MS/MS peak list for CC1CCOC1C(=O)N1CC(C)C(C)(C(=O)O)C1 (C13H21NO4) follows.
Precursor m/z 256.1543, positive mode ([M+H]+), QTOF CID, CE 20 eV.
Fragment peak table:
strong (>30%): 85.065 [C5H9O+] 144.102 [C7H14NO2+] 256.155 [C13H22NO4+]
medium (5-30%): 98.097 [C6H12N+]
weak (<5%): 126.092 [C7H12NO+] 142.087 [C7H12NO2+] 170.082 [C8H12NO3+] 210.150 [C12H20NO2+] 228.160 [C12H22NO3+] 238.143 [C13H20NO3+]
CCS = 153.8
